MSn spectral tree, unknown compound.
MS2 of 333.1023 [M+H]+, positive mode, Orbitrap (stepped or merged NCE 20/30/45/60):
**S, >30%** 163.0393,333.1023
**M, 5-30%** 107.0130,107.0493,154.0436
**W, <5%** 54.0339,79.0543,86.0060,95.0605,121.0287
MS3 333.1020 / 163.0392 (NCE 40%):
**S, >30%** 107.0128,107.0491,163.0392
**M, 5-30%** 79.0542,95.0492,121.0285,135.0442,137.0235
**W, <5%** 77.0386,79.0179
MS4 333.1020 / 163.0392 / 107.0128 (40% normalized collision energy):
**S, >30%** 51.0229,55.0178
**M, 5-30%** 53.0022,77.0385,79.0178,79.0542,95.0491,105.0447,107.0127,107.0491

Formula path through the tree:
C15H17N4O3S+, minus C6H10N4S gives C9H7O3+, minus C3H4O gives C6H3O2+
Question: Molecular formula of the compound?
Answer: C15H16N4O3S
Question: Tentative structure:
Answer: Cc1nnc(N2CC(NC(=O)c3cccc4c3OCCO4)C2)s1
